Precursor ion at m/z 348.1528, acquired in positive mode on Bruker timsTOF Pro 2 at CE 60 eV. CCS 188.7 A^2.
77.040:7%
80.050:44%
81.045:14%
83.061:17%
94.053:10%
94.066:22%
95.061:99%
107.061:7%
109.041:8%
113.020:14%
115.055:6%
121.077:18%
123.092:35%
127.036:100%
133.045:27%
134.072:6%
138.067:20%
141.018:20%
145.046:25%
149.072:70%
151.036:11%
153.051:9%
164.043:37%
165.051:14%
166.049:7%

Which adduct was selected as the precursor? [M+H]+
Deduce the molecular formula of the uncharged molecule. C18H19F2N3O2
Structural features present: amide; benzene ring; pyrazole; aryl fluoride
Give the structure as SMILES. Fc1cc(C2OCCC2NC(=O)c2cc(C3CC3)nn2C)ccc1F
